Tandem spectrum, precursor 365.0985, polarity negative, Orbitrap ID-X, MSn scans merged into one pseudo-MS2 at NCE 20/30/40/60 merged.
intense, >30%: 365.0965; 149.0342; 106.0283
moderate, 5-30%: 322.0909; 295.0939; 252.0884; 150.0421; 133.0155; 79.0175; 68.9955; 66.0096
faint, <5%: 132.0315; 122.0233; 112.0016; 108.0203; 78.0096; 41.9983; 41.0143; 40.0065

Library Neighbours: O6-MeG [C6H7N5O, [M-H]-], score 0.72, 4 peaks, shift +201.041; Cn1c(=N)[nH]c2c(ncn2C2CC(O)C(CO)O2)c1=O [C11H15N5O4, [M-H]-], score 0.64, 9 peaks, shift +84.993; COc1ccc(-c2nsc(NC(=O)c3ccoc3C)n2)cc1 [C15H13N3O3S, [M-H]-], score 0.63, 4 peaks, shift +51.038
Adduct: [M-H]-
Candidate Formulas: C19H23ClO3S (+0.4 ppm), C25H15FO2 (+0.5 ppm), C9H19Cl2F3N8 (-1.1 ppm), C15H13F3N6O2 (+1.6 ppm), C13H18N8OS2 (+3.5 ppm); 65 CHNOPSFCl formulas within 5 ppm
Formula: C15H13F3N6O2
Smiles: Nc1nc(OCc2ccc(CNC(=O)C(F)(F)F)cc2)c2[nH]cnc2n1
